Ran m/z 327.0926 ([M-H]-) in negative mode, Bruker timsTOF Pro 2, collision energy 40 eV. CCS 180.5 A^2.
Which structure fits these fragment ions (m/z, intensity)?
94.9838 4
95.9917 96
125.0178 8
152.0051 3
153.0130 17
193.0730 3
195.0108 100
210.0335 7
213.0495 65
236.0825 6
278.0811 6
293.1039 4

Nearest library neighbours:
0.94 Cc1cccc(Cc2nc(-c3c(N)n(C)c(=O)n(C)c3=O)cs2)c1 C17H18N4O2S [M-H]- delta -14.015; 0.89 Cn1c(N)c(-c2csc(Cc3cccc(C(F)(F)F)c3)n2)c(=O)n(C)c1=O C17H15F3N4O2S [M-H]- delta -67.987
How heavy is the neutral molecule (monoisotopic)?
328.0994
Empirical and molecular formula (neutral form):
C16H16N4O2S
Structural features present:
benzene ring, thiazole, pyrimidine
Canonical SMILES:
Cn1c(N)c(-c2csc(Cc3ccccc3)n2)c(=O)n(C)c1=O
